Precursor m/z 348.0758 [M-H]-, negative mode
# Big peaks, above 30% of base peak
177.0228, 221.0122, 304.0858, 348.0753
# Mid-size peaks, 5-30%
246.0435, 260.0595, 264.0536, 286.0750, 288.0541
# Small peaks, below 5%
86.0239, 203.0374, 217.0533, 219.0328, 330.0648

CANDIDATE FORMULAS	C16H16ClN3O4 (+0.4 ppm), C14H18ClF2N3OS (+1.0 ppm), C12H17FN3O6P (-2.4 ppm), C13H20ClN3O4S (-9.2 ppm); 101 CHNOPSFCl formulas within 10 ppm
FORMULA	C16H16ClN3O4
NEUTRAL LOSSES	CO2 (carbon dioxide) to 304.0858, C2H4O2 (acetic acid) to 288.0541
RDBE	10
GROUPS	carboxylic acid; amide; benzene ring; morpholine; pyrazole; aryl chloride
SMILES	O=C(O)CC1CN(C(=O)c2cc(-c3ccc(Cl)cc3)n[nH]2)CCO1
INSTRUMENT	Bruker timsTOF Pro 2
COLLISION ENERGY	20 eV
CCS	193.8
